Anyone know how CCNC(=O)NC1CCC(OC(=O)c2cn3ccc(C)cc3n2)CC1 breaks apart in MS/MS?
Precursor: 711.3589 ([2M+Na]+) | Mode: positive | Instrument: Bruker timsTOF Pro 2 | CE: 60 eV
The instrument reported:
>30%: m/z 155.058 [C8H8N2Na+] 199.048 [C9H8N2NaO2+]
5-30%: m/z 169.133 [C9H17N2O+]
<5%: m/z 98.096 [C6H12N+] 191.115 191.118 [C11H15N2O+] 200.044
